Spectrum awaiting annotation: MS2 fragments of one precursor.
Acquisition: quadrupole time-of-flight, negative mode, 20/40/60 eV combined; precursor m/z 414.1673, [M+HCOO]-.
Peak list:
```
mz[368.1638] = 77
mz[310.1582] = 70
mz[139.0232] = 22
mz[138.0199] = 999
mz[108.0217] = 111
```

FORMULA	C20H23N3O4
SMILES	N(C(=O)COc1ccc([N+](=O)[O-])cc1)C1CCCN(Cc2ccccc2)C1
